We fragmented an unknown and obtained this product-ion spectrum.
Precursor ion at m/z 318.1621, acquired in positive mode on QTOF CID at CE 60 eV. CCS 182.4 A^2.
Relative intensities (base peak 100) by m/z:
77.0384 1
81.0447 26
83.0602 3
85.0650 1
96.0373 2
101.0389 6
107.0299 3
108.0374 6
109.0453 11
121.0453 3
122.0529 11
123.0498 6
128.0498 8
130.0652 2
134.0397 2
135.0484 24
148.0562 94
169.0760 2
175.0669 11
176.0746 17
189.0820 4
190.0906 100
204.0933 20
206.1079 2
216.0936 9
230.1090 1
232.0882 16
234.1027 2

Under [M+H]+, neutral M equals 318.1621 - 1.0073 = 317.1548 Da.
Accurate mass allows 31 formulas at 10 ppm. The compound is C17H20FN3O2 (+2.7 ppm, 9 rings plus double bonds).
Product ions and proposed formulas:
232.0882 C12H11FN3O+, loss of C5H10O
204.0933 C11H11FN3+, loss of C6H10O2
190.0906 C11H11FN2+, loss of C6H10NO2
176.0746 C10H9FN2+, loss of C7H12NO2
148.0562 C9H7FN+, loss of C8H14N2O2
135.0484 C8H6FN+, loss of C9H15N2O2
81.0447 C4H5N2+, loss of C13H16FNO2
Substructure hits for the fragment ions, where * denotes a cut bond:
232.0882 *C(=O)NCc1ccc(-n2ccnc2C)c(F)c1
204.0933 *NCc1ccc(-n2ccnc2C)c(F)c1
190.0906 *Cc1ccc(-n2ccnc2C)c(F)c1
176.0746 *c1ccc(-n2ccnc2C)c(F)c1
The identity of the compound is Cc1nccn1-c1ccc(CNC(=O)C2OCCC2C)cc1F, formula C17H20FN3O2.
